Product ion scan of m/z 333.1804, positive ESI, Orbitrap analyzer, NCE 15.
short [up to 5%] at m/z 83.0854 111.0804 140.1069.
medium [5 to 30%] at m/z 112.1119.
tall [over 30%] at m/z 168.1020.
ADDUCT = [M+H]+
FRAGMENTS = 168.1020 C9H14NO2+; 140.1069 C8H14NO+; 112.1119 C7H14N+
FORMULA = C18H24N2O4
RDBE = 8
GROUPS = ester, amide, methoxy, benzene ring
SMILES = COC(=O)c1ccc(NC(=O)CNC(=O)C2CCCCC2)c(C)c1
NAME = Methyl 4-(2-(cyclohexanecarboxamido)acetamido)-3-methylbenzoate
